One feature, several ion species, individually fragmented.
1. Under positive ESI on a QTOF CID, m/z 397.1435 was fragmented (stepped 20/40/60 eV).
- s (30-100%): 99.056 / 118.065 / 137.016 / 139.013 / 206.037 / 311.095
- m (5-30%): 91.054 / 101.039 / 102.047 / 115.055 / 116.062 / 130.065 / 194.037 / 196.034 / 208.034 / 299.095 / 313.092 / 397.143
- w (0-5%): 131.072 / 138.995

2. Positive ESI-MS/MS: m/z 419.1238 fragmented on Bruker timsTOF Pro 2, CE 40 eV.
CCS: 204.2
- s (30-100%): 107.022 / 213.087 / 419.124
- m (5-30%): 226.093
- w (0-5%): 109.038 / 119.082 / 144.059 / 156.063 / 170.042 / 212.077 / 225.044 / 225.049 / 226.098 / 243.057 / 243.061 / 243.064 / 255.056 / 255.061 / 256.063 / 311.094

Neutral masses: 396.1362 from 397.1435 as [M+H]+; 396.1346 from 419.1238 as [M+Na]+.
What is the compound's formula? C21H21ClN4O2
Assigned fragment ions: from the [M+H]+ precursor, 311.095 C18H16ClN2O+, 206.037 C11H9ClNO+, 194.037 C10H9ClNO+, 118.065 C8H8N+, 99.056 C4H7N2O+
Structure, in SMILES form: c1cc(-c2oc(CNc3ccccc3CN3CCNC3=O)nc2C)ccc1Cl
